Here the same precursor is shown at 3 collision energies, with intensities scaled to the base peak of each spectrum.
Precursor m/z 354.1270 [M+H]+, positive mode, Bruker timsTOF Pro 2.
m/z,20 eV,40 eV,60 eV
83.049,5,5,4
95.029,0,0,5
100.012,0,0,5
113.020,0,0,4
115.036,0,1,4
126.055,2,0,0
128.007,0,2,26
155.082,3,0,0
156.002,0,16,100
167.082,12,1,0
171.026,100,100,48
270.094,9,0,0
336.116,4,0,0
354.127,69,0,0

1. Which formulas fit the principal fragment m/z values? 171.026 C8H5F2O2+
2. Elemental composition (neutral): C16H17F2N3O4
3. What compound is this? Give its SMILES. COc1c(F)ccc(F)c1C(=O)NCC1CCOC1c1nc(C)no1
4. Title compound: 3,6-difluoro-2-methoxy-N-{[(2S,3S)-2-(3-methyl-1,2,4-oxadiazol-5-yl)oxolan-3-yl]methyl}benzamide
